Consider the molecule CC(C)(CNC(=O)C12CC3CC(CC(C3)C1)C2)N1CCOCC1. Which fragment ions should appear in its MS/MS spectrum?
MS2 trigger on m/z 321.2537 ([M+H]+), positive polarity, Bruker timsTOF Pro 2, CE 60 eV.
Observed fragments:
+++, over 30%: 135.1172 [C10H15+] | ++, 5 to 30%: 79.0548 [C6H7+],93.0703 [C7H9+],107.0860 [C8H11+] | +, up to 5%: 77.0393
CCS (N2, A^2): 179.2
